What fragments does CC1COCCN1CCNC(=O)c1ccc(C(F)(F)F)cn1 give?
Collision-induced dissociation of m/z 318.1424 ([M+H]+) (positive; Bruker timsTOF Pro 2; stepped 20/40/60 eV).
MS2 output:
Short (<5%) at m/z 164.0330, 126.0157, 128.1074, 199.0480.
Medium (5-30%) at m/z 174.0169.
Tall (>30%) at m/z 318.1434, 217.0591, 146.0219, 173.0330.
